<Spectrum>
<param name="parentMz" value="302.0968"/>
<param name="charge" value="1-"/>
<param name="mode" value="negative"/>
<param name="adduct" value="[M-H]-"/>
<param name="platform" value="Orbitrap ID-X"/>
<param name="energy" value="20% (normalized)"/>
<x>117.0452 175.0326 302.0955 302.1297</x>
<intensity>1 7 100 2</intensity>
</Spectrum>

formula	C15H17N3O2S
groups	amide; aniline nitrogen; benzene ring; thiazole
smiles	O=C(NCC1CCCO1)c1csc(Nc2ccccc2)n1
